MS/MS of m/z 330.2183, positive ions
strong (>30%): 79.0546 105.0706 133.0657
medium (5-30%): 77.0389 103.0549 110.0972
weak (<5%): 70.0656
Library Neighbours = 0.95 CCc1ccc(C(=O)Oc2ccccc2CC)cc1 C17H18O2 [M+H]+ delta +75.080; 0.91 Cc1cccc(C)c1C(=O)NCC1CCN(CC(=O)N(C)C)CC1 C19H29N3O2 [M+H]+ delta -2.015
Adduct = [M+H]+
Candidate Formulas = C12H27N9S (0.0 ppm), C19H27N3O2 (+2.1 ppm), C18H32ClNO2 (-3.4 ppm), C12H24FN9O (+6.8 ppm); 19 CHNOPSFCl formulas within 10 ppm
Formula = C19H27N3O2
Fragments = 133.0657 C9H9O+, 105.0706 C8H9+, 79.0546 C6H7+
Smiles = CCc1ccc(C(=O)N2CCC(N3CCCC3C(N)=O)CC2)cc1
Instrument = Bruker timsTOF Pro 2
Collision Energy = 60 eV
Ccs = 188.5
